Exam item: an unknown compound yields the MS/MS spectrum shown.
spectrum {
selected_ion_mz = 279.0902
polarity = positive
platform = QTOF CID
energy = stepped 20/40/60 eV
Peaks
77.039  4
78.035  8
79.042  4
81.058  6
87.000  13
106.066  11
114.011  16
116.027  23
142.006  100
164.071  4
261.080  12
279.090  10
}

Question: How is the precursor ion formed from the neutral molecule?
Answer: [M+H]+
Question: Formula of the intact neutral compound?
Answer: C14H15ClN2O2
Question: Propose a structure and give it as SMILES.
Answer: c1c(Cl)cn(C)c1C(=O)Nc1ccc(CCO)cc1
